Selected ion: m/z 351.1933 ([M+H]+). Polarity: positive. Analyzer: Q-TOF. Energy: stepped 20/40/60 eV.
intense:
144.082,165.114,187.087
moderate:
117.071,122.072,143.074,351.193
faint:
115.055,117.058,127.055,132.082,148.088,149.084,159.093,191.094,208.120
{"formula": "C19H22N6O", "smiles": "O=C(NCCc1cc2ccccc2[nH]1)N1CCN(c2cnccn2)CC1"}
